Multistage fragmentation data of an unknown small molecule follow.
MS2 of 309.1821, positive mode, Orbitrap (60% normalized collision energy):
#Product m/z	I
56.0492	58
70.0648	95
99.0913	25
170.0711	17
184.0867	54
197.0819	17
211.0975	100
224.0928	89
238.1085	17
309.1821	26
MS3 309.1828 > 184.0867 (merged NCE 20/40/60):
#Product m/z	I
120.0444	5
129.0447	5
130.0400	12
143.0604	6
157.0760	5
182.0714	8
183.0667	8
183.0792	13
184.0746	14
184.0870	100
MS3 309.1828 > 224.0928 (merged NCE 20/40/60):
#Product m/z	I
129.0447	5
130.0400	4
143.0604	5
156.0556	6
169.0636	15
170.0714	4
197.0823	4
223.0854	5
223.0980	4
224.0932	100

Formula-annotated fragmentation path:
C17H21N6+ -(C5H11N)-> C12H10N5+
1. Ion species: [M+H]+
2. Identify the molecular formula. C17H20N6
3. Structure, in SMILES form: c1c(N2CCN(C)CC2)nnc2c1N1CCN2c2ccccc21
